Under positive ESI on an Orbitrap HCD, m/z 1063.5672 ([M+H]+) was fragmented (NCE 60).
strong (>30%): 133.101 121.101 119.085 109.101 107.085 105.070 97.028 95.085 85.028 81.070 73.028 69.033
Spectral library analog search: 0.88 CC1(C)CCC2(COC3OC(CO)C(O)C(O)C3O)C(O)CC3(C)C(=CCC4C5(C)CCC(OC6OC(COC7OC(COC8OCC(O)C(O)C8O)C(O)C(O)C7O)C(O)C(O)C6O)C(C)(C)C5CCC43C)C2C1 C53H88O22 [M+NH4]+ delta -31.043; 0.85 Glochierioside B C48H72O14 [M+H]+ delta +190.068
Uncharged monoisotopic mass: 1062.5611
Determine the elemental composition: C52H86O22
Annotated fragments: 97.028 C5H5O2+; 85.028 C4H5O2+; 81.070 C6H9+; 73.028 C3H5O2+; 69.033 C4H5O+
Structural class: Prenol lipids / Triterpenoids
What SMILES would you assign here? C1(O)C(OC2C(OC3CCC4(C)C(CCC5(C)C4CCC46OCC7(CCC(C)(C)CC74)C(O)CC56C)C3(C)CO)OCC(OC3OC(CO)C(O)C(O)C3OC3OCC(O)C(O)C3O)C2O)OC(CO)C(O)C1O
Known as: desglucoanagalloside B
